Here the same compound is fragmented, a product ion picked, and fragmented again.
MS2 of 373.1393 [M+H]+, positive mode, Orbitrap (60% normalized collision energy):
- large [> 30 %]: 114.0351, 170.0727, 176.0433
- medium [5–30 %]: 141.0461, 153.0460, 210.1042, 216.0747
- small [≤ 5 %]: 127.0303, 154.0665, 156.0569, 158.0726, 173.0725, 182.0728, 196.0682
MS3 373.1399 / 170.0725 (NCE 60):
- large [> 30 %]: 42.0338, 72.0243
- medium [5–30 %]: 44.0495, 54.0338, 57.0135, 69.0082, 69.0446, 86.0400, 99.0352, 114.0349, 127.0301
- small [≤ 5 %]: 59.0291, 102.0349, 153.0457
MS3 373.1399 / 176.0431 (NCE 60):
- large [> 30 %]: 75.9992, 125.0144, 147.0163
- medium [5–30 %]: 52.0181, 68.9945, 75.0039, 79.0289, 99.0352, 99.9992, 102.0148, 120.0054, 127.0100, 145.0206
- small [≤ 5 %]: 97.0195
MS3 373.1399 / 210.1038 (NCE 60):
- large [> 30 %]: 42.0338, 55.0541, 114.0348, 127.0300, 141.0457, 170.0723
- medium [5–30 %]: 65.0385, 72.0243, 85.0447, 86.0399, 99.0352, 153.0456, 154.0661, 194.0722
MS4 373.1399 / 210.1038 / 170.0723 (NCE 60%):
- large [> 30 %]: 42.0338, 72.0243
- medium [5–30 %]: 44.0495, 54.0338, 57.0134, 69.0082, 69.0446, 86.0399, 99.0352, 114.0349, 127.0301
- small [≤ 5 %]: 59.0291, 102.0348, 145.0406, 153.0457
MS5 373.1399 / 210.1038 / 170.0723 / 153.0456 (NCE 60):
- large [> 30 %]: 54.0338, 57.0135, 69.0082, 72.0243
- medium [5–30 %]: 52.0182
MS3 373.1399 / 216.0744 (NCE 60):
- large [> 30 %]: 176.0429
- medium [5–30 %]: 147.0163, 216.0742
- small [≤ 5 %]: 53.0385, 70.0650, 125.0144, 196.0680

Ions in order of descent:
C15H17F4N6O+, minus C8H8F3N3 gives C7H9FN3O+
C15H17F4N6O+, minus C9H12FN3O gives C6H5F3N3+
C15H17F4N6O+, minus C5H4F3N3 gives C10H13FN3O+, minus C3H4 gives C7H9FN3O+, minus H3N gives C7H6FN2O+
C15H17F4N6O+, minus C6H8FN3O gives C9H9F3N3+
Question: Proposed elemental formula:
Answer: C15H16F4N6O
Question: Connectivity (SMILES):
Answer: Cc1nc(N(C)CC2CN(c3cc(C(F)(F)F)ncn3)C2)[nH]c(=O)c1F
